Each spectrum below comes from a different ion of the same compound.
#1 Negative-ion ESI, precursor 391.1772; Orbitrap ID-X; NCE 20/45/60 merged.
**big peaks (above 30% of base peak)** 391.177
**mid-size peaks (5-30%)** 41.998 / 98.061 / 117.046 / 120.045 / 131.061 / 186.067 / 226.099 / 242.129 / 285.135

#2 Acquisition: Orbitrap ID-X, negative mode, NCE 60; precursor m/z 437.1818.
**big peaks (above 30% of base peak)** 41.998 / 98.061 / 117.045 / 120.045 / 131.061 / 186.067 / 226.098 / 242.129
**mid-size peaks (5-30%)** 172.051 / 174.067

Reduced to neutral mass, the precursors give 392.1845 from 391.1772 as [M-H]-, 392.1836 from 437.1818 as [M+HCOO]-.
Elemental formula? C22H24N4O3. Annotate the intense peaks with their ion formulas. from the [M-H]- precursor, 285.135 C15H17N4O2-, 226.099 C13H12N3O-, 120.045 C7H6NO-, 98.061 C5H8NO-, 41.998 CNO-. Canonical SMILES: COc1ccccc1CNC(=O)C1CCCN(C(=O)c2ccc3[nH]ncc3c2)C1.
